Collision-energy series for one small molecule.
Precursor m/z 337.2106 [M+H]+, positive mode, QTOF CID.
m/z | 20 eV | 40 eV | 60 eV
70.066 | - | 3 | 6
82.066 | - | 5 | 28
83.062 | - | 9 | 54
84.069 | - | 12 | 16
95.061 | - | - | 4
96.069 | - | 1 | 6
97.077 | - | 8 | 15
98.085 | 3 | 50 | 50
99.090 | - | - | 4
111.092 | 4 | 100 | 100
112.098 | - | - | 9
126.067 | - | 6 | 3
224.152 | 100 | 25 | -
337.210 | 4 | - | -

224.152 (C10H18N5O+) rules the low-energy spectrum, and 111.092 (C6H11N2+) rules the high-energy one.
Q: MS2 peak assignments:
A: 224.152 C10H18N5O+; 111.092 C6H11N2+; 98.085 C5H10N2+; 97.077 C5H9N2+; 83.062 C4H7N2+; 82.066 C5H8N+
Q: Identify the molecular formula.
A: C14H24N8O2
Q: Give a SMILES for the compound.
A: CN(C)c1noc(CN2CCN(Cc3nc(N(C)C)no3)CC2)n1
